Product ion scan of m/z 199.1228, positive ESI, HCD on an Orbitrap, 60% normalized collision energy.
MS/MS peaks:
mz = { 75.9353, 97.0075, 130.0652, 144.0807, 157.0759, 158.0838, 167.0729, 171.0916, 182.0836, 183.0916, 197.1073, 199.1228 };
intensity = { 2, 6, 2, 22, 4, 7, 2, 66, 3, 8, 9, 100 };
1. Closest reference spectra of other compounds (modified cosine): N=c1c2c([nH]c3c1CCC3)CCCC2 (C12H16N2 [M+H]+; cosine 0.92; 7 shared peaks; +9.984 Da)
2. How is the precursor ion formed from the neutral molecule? [M+H]+
3. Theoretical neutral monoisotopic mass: 198.1157
4. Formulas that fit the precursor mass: C13H14N2 (-0.9 ppm)
5. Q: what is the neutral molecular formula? C13H14N2
6. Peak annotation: 183.0916 C12H11N2+, 171.0916 C11H11N2+, 158.0838 C10H10N2+, 157.0759 C10H9N2+
7. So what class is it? Organoheterocyclic compounds > Quinolines and derivatives > Benzoquinolines
8. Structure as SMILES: Nc1c2c(nc3ccccc13)CCCC2
9. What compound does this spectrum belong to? Tacrine
